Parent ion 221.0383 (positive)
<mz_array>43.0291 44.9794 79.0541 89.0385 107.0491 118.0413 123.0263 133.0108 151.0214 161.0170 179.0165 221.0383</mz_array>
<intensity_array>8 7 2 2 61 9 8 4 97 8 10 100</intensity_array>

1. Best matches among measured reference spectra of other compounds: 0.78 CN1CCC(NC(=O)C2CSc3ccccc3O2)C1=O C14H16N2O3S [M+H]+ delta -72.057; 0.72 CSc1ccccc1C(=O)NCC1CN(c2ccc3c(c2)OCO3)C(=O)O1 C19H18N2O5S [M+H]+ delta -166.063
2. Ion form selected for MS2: [M+H]+
3. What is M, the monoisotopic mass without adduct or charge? 220.0306
4. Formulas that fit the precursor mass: C10H5F5 (-0.5 ppm), C5H11F2O5P (-0.9 ppm), C10H8N2O2S (+1.7 ppm), C7H12ClF3S (+4.5 ppm); 11 CHNOPSFCl formulas within 5 ppm
5. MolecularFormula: C10H8N2O2S
6. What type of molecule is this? 1-hydroxy-2-unsubstituted benzenoids
7. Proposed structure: NC1=NC(=O)C(=Cc2ccc(O)cc2)S1
8. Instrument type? Orbitrap ID-X
9. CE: stepped or merged NCE 20/45/60
